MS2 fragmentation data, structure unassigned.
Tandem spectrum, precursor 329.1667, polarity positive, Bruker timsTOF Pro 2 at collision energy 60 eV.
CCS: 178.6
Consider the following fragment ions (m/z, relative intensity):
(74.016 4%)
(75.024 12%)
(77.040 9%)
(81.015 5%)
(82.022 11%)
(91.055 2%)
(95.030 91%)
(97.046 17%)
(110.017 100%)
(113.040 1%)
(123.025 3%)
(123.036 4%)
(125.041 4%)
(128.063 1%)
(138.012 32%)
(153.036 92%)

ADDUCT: [M+H]+
PRECURSOR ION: C19H22FN2O2+
FORMULA: C19H21FN2O2
RDBE: 10
GROUPS: amide, methoxy, primary amine, benzene ring, pyrrolidine, aryl fluoride
SMILES: COc1ccc(F)cc1C(=O)N1CC(CN)C(c2ccccc2)C1
